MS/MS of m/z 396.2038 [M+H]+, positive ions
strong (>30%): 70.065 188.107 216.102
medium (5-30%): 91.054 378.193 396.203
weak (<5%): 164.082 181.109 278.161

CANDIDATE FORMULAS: C21H25N5O3 (+2.0 ppm), C13H26F5N5O3 (+2.4 ppm), C15H27F2N5O5 (-3.8 ppm), C19H22FN9 (-4.3 ppm); 63 CHNOPSFCl formulas within 10 ppm
FORMULA: C21H25N5O3
FRAGMENTS: 216.102 C13H14NO2+; 188.107 C12H14NO+; 70.065 C4H8N+
SMILES: Cn1cc(N2CCC(NC(=O)C3CCCN3C(=O)Cc3ccccc3)C2=O)cn1
INSTRUMENT: Bruker timsTOF Pro 2
COLLISION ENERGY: 20/40/60 eV combined
CCS: 192.8
